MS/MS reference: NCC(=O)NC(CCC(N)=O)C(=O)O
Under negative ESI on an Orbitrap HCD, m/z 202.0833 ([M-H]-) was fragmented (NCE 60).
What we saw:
127.051 (2), 109.040 (3), 84.045 (2), 74.024 (2), 73.040 (100), 58.029 (7), 44.014 (6), 41.998 (47)
